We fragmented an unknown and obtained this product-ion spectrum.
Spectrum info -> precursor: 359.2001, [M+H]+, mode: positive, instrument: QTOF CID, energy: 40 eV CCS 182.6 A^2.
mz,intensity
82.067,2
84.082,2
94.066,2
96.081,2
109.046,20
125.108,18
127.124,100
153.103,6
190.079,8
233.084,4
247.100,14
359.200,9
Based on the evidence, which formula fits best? C18H23FN6O
Candidate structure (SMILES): CN1CC2CN(C(=O)NCc3ncn(Cc4cccc(F)c4)n3)CC2C1
